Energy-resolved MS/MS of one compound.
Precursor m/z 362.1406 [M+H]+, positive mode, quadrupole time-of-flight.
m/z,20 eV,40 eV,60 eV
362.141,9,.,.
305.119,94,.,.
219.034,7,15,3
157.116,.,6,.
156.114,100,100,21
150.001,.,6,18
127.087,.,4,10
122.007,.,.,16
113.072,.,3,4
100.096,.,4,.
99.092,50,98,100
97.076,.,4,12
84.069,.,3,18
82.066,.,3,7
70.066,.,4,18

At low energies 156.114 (C7H14N3O+) dominates the spectrum; 99.092 (C5H11N2+) does so at high energies.
Q: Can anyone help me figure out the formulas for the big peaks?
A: 305.119 C13H17N6OS+, 219.034 C9H7N4OS+, 156.114 C7H14N3O+, 99.092 C5H11N2+, 97.076 C5H9N2+, 84.069 C4H8N2+, 70.066 C4H8N+
Q: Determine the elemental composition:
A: C15H19N7O2S
Q: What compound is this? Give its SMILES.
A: C1CN(Cc2nnc3n(C)c(=O)c4sccc4n23)CCN1C(=O)NC
